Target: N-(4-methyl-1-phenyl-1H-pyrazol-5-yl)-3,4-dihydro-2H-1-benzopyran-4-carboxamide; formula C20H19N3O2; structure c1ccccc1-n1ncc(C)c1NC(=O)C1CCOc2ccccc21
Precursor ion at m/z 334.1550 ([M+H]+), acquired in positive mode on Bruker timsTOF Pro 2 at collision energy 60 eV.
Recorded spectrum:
105.071; 100
130.066; 53
132.070; 33
133.066; 32
103.055; 28
77.040; 26
119.061; 18
79.055; 17
Collision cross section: 174.8
